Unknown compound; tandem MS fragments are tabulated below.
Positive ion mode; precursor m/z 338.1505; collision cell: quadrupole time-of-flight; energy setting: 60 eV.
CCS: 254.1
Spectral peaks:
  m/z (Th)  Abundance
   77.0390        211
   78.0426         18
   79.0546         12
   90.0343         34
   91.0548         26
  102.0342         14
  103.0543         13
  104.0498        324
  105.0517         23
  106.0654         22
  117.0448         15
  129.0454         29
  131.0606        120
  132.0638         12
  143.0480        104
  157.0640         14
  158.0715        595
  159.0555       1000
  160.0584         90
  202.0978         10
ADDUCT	[M+H]+
FORMULA	C19H19N3O3
GROUPS	amide; alcohol; benzene ring; pyrazole
SMILES	Cn1nc(C(=O)N2CCOc3ccccc3C2CO)c2ccccc21
